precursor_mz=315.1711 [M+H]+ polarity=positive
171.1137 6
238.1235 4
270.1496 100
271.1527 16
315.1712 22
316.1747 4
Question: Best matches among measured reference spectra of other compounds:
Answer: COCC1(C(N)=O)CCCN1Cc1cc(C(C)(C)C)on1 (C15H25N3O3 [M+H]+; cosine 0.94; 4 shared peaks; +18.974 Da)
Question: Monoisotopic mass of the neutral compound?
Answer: 314.1630
Question: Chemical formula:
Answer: C18H22N2O3
Question: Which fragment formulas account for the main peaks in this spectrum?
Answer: 270.1496 C17H20NO2+; 238.1235 C16H16NO+; 171.1137 C8H15N2O2+
Question: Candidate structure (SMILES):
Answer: COC1CC(C(N)=O)N(CCOc2cccc3ccccc23)C1
Question: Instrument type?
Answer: Bruker timsTOF Pro 2
Question: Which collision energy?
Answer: 20 eV
Question: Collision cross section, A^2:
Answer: 173.1
